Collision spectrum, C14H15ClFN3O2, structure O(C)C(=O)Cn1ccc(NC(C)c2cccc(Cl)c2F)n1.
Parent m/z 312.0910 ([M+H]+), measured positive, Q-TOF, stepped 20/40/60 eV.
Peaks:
{"peaks": [[96.056, 94, "C4H6N3+"], [101.039, 36, "C8H5+"], [102.047, 20], [121.045, 21, "C8H6F+"], [122.053, 10, "C8H7F+"], [137.016, 15, "C8H6Cl+"], [156.077, 33, "C6H10N3O2+"], [157.022, 49, "C8H7ClF+"], [182.093, 20, "C8H12N3O2+"], [252.070, 15, "C12H12ClFN3+"], [312.092, 100, "C14H16ClFN3O2+"]]}
CCS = 164.8
